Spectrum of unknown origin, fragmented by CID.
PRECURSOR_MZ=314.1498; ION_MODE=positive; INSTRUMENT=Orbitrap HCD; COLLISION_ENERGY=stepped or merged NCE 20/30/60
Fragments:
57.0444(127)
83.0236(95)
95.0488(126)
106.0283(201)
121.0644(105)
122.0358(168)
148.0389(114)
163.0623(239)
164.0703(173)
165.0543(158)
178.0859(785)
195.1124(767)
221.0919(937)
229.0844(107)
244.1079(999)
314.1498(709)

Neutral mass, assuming [M+H]+: 314.1498 - 1.0073 = 313.1425 Da.
Formula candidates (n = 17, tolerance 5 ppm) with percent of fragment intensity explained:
C17H19N3O3 -0.4 ppm, 100%
C8H21FN7O3P -0.7 ppm, 90%
C9H21ClFN7O2 -1.3 ppm, 82%
C10H19N9OS -2.6 ppm, 90%
Top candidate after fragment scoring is C17H19N3O3 at -0.4 ppm with RDBE 10.
Major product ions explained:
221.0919 C11H13N2O3+, loss of C6H7N
195.1124 C10H15N2O2+, loss of C7H5NO
178.0859 C10H12NO2+, loss of C7H8N2O
164.0703 C9H10NO2+, loss of C8H10N2O
163.0623 C9H9NO2+, loss of C8H11N2O
121.0644 C8H9O+, loss of C9H11N3O2
95.0488 C6H7O+, loss of C11H13N3O2
83.0236 C3H3N2O+, loss of C14H17NO2
57.0444 C2H5N2+, loss of C15H15NO3
Compound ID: 1-(2,4-dimethoxyphenyl)ethanone N-phenylsemicarbazone; molecular formula C17H19N3O3; SMILES COc1ccc(C(C)=NNC(=O)Nc2ccccc2)c(OC)c1
